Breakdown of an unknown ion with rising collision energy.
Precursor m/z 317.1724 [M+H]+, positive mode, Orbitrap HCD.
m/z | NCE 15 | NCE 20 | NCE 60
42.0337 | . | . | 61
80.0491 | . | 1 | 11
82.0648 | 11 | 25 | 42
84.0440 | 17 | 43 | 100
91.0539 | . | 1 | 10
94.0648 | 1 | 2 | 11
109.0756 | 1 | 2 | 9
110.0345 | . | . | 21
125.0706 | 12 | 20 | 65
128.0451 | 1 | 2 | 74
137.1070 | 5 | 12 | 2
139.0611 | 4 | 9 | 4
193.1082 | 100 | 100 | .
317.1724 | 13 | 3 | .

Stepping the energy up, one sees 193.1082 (C9H13N4O+) lose its lead to 84.0440 (C4H6NO+).
- Which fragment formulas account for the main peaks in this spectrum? 193.1082 C9H13N4O+; 137.1070 C8H13N2+; 125.0706 C6H9N2O+; 110.0345 C4H4N3O+; 94.0648 C6H8N+; 84.0440 C4H6NO+; 82.0648 C5H8N+; 80.0491 C5H6N+
- Which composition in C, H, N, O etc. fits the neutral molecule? C15H20N6O2
- Identify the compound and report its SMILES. CCc1cnc(OC2CCN(C(=O)c3cn(C)nn3)CC2)nc1
